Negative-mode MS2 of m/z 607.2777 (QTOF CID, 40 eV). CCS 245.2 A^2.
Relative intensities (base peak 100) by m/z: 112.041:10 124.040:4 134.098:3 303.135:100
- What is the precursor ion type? [2M-H]-
- Composition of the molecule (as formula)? C16H20N2O4
- Can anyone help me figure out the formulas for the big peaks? 303.135 C16H19N2O4-; 134.098 C9H12N-; 124.040 C6H6NO2-; 112.041 C5H6NO2-
- Putative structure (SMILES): O=C1CC(C(=O)NCC(=O)O)CN1c1c(C)cc(C)cc1C
